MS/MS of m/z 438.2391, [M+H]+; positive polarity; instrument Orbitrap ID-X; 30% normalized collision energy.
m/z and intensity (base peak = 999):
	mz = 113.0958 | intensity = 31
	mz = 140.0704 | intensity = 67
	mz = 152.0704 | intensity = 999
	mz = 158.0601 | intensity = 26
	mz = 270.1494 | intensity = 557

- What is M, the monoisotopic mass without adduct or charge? 437.2315
- Precursor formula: C25H32N3O4+
- Interpret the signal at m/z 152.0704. C8H10NO2+
- Loss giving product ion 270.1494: C8H12N2O2
- What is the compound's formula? C25H31N3O4
- 2D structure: COc1cc(C)[nH]c(=O)c1CNC(=O)c1c(C)n(C(C)C2CCOCC2)c2ccccc12
